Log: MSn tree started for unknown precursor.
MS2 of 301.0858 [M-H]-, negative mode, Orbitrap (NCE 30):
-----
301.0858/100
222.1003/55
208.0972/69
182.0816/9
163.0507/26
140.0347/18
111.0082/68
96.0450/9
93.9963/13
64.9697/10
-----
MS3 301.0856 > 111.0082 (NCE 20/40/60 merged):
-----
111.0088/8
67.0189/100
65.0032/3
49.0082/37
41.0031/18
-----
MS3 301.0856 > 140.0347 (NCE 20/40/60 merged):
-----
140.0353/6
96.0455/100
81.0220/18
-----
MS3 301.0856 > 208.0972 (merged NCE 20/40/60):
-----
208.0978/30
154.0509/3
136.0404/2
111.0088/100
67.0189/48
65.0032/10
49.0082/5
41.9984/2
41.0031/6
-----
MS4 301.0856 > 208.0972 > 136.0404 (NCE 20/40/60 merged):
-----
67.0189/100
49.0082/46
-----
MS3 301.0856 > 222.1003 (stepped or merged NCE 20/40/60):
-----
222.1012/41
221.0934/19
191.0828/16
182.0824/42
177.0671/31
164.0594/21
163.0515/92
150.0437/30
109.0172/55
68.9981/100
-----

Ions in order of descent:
C12H17N2O5S- -(CH3NO2S)-> C11H14NO3- -(C4H8O)-> C7H6NO2-
formula	C12H18N2O5S
smiles	CCC1COCCN1C(=O)c1coc(S(=O)(=O)NC)c1
